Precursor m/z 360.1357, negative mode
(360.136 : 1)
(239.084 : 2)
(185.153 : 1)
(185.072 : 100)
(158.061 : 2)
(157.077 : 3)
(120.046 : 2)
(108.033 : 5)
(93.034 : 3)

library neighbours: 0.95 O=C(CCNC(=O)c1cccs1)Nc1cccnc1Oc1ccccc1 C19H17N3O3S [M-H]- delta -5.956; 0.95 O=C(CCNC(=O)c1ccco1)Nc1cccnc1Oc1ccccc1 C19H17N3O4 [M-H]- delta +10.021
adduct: [M-H]-
candidate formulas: C21H19N3O3 (+0.9 ppm), C15H25Cl2N5O (-1.8 ppm), C12H26Cl2FN5O2 (-4.9 ppm); 81 CHNOPSFCl formulas within 10 ppm
formula: C21H19N3O3
fragments: 185.072 C11H9N2O-, 108.033 C5H4N2O-
rdbe: 14
smiles: O=C(CCNC(=O)c1ccccc1)Nc1cccnc1Oc1ccccc1
name: N-(2-phenoxypyridin-3-yl)-3-(phenylformamido)propanamide
instrument: Bruker timsTOF Pro 2
collision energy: stepped 20/40/60 eV
ccs: 185.2
